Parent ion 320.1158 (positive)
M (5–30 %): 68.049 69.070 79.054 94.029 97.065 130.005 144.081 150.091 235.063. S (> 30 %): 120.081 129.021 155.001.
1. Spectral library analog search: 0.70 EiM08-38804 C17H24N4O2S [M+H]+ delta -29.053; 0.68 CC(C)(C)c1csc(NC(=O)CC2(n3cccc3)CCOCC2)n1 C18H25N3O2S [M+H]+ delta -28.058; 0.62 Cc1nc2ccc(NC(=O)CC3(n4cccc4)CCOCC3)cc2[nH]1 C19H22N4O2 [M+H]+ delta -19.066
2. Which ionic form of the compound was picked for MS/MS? [M+H]+
3. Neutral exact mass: 319.1088
4. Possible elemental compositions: C11H23F2NO3S2 (-0.7 ppm), C16H18ClN3O2 (-0.7 ppm), C13H22Cl2F3N (+1.2 ppm), C11H18ClF4N3O (+3.4 ppm); 23 CHNOPSFCl formulas within 5 ppm
5. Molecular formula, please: C16H18ClN3O2
6. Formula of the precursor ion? C16H19ClN3O2+
7. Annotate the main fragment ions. 155.001 C6H4ClN2O+, 150.091 C9H12NO+, 129.021 C5H6ClN2+, 120.081 C8H10N+, 69.070 C5H9+
8. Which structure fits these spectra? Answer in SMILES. O=C(CC1(n2cccc2)CCOCC1)Nc1ccc(Cl)cn1
9. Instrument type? Orbitrap ID-X
10. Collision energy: 60% (normalized)
